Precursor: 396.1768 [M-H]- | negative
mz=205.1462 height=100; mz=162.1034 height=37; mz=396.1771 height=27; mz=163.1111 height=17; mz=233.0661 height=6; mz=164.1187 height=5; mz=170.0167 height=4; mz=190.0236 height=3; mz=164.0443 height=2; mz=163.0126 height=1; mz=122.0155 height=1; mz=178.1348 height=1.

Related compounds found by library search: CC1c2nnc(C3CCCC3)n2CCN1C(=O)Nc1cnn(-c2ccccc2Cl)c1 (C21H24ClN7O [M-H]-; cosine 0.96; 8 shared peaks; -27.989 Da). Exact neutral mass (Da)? 397.1838. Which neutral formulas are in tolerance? C17H22F3N7O (+0.7 ppm), C16H29F2N3O4S (-1.5 ppm), C11H24F5N7O3 (-5.0 ppm), C13H29Cl2N9O (-7.9 ppm); 83 CHNOPSFCl formulas within 10 ppm. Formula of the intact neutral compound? C17H22F3N7O. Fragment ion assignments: 233.0661 C8H8F3N4O-; 205.1462 C11H17N4-; 190.0236 C6H3F3N3O-; 170.0167 C6H2F2N3O-; 164.1187 C9H14N3-; 162.1034 C9H12N3-. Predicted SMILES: CC1c2nnc(C3CCCC3)n2CCN1C(=O)Nc1cnn(CC(F)(F)F)c1. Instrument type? Bruker timsTOF Pro 2. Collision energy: 20/40/60 eV combined. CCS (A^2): 201.4.
